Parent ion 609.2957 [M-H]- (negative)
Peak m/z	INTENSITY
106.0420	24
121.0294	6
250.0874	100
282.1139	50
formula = C37H42N2O6
precursor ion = C37H41N2O6-
class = Organoheterocyclic compounds > Isoquinolines and derivatives > Benzylisoquinolines
smiles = COc1cc2c(cc1OC)C(Cc1ccc(O)c(Oc3cc4c(cc3OC)CCN(C)C4Cc3ccc(O)cc3)c1)N(C)CC2
name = Liensinine
main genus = Nelumbo
instrument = Orbitrap ID-X
collision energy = NCE 60%
